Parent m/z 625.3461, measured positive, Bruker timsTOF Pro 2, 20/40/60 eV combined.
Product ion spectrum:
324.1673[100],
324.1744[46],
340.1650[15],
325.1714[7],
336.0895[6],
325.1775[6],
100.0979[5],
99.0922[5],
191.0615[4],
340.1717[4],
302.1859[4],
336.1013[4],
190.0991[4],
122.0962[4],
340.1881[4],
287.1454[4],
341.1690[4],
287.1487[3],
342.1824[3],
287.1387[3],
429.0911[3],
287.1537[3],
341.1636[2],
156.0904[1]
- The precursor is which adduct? [2M+Na]+
- What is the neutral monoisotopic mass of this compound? 301.1790
- Formula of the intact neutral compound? C17H23N3O2
- What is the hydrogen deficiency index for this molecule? 8
- Identify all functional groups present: amide, aniline nitrogen, benzene ring, piperidine
- In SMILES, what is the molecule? O=C(NC1CC1)C1CCN(C(=O)CNc2ccccc2)CC1
